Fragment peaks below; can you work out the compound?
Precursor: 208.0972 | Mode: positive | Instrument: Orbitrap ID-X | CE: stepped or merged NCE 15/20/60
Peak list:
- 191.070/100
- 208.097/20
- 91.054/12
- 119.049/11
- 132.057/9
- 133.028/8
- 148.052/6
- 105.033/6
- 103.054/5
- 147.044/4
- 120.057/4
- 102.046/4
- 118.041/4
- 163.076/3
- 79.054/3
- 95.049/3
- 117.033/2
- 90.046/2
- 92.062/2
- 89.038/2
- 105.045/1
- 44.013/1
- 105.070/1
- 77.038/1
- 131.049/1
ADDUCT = [M+H]+
NEUTRAL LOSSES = H3N (ammonia) to 191.070
FORMULA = C11H13NO3
GROUPS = amide, methoxy, benzene ring
SMILES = COc1ccc(C=CC(N)=O)cc1OC
NAME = 3,4-Dimethoxycinnamamide
